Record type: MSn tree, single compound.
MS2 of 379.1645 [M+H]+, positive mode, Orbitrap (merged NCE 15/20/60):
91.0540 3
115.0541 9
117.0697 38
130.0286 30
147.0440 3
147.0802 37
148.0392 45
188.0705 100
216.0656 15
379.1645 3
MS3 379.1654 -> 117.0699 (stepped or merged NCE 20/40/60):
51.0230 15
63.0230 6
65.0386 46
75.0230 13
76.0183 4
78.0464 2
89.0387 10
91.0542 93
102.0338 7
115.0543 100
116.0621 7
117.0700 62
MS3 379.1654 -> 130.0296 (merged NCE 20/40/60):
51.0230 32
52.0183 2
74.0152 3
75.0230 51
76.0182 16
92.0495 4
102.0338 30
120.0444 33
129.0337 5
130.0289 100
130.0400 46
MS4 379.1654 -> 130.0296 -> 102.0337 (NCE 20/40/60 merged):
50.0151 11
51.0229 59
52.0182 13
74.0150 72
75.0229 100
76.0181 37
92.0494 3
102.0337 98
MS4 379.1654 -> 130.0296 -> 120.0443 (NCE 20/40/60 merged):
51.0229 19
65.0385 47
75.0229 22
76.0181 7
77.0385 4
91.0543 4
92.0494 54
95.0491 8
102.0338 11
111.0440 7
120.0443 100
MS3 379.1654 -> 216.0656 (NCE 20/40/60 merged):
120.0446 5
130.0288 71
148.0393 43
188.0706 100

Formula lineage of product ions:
C22H23N2O4+ -(C13H14N2O4)-> C9H9+
C22H23N2O4+ -(C14H19NO3)-> C8H4NO+ -(CO)-> C7H4N+
C22H23N2O4+ -(C10H13NO)-> C12H10NO3+
formula	C22H22N2O4
smiles	c12ccccc1C(=O)N(C(C)(C)C(=O)NCc1cccc3c1CCOC3)C2=O
